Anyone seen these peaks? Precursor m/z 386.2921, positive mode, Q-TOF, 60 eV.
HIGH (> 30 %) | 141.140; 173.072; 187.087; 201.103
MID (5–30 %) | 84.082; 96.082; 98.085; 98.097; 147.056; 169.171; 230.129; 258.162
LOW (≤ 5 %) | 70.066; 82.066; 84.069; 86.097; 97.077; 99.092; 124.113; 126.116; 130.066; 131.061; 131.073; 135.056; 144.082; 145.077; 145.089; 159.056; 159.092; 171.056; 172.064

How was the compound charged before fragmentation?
[M+H]+
What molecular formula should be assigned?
C22H35N5O
Tentative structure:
CC(C)N1CCN(CCCN2CCC(n3c(=O)[nH]c4ccccc43)CC2)CC1
What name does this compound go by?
1-(1-{3-[4-(propan-2-yl)piperazin-1-yl]propyl}piperidin-4-yl)-2,3-dihydro-1H-1,3-benzodiazol-2-one
